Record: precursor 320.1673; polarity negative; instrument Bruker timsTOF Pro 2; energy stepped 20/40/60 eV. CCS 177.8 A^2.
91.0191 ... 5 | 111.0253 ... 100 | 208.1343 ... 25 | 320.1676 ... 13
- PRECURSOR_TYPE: [M-H]-
- Write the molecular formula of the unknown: C18H24FNO3
- For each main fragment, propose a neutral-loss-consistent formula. 208.1343 C12H18NO2-, 111.0253 C6H4FO-, 91.0191 C6H3O-
- Propose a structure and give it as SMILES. O=C(O)C1CC2CCCCC2N1CCCOc1ccc(F)cc1
- What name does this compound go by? 1-[3-(4-fluorophenoxy)propyl]-octahydro-1H-indole-2-carboxylic acid
